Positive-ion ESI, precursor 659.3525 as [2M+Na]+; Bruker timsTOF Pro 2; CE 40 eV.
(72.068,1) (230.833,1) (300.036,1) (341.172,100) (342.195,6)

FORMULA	C15H22N6O2
PRECURSOR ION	C30H44N12NaO4+
RDBE	8
SMILES	Cc1cc(C)n(CC(=O)N(C)CC2OCCC2c2ncn[nH]2)n1
